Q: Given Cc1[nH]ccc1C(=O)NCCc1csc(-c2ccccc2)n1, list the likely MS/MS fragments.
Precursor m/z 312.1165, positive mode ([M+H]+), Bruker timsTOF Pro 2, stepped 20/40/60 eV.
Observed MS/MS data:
# Ion m/z | INTENSITY [%] | Annotation
80.050 | 5 | C5H6N+
108.045 | 100 | C6H6NO+
176.053 | 12 | C10H10NS+
188.053 | 8 | C11H10NS+
205.080 | 29 | C11H13N2S+
312.117 | 8 | C17H18N3OS+
